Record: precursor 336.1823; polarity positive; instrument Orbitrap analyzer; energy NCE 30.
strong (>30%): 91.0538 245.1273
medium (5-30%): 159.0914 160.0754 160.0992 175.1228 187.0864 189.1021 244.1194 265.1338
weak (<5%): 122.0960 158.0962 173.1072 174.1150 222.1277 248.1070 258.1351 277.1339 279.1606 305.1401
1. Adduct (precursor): [M+H]+
2. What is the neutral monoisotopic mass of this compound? 335.1746
3. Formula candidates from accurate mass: C13H26ClF4N3 (-0.3 ppm), C19H21N5O (+1.2 ppm), C15H26FNO6 (+1.8 ppm), C17H26N3O2P (-3.7 ppm); 14 CHNOPSFCl formulas within 5 ppm
4. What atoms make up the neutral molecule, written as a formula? C19H21N5O
5. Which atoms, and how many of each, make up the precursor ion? C19H22N5O+
6. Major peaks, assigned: 305.1401 C18H17N4O+, 245.1273 C12H15N5O+, 244.1194 C12H14N5O+, 91.0538 C7H7+
7. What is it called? N-benzyl-5-((3,4-dimethylphenyl)amino)-N-methyl-1H-1,2,3-triazole-4-carboxamide
8. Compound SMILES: c1ccccc1CN(C)C(=O)c1n[nH]nc1Nc1ccc(C)c(C)c1
